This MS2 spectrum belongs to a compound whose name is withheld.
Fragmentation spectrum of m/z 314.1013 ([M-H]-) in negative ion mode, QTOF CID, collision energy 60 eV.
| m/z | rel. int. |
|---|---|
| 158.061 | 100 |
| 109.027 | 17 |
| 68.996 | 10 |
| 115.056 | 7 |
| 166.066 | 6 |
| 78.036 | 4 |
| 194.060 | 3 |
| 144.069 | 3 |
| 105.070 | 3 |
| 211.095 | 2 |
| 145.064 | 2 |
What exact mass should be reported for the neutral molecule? 315.1082. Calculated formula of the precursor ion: C15H15F3NO3-. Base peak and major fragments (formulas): 194.060 C13H8NO-, 158.061 C10H8NO-, 115.056 C9H7-, 109.027 C4H4F3-, 68.996 CF3-. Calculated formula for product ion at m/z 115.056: C9H7-. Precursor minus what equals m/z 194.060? C2H7F3O2. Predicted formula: C15H16F3NO3. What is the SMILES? CCc1ccccc1C(=O)N1CCC(C(=O)O)(C(F)(F)F)C1.
